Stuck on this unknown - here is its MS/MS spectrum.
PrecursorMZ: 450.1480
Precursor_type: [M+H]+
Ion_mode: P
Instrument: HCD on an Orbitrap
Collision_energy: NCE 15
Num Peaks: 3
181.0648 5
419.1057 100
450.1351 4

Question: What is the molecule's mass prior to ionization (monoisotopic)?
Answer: 449.1409
Question: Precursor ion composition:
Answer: C24H24N3O4S+
Question: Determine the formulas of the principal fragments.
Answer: 419.1057 C23H19N2O4S+, 181.0648 C13H9O+
Question: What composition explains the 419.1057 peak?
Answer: C23H19N2O4S+
Question: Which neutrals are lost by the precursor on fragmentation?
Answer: CH5N (methylamine) to 419.1057
Question: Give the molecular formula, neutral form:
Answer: C24H23N3O4S
Question: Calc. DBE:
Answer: 15
Question: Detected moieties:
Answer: amide, methoxy, carbamate, benzene ring, thiophene
Question: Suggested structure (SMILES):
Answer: CNC(=O)c1c(NC(=O)c2ccc(-c3ccccc3)cc2)sc2c1CCN(C(=O)OC)C2
